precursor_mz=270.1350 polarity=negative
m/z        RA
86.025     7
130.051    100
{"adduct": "[M-H]-", "formula": "C13H21NO5", "precursor_ion": "C13H20NO5-", "fragments": "130.051 C5H8NO3-, 86.025 C3H4NO2-", "smiles": "O=C(O)CC1(NC(=O)C2COCCO2)CCCCC1", "name": "2-[1-(1,4-dioxane-2-amido)cyclohexyl]acetic acid", "instrument": "Bruker timsTOF Pro 2", "collision_energy": "40 eV", "ccs": "166.2"}
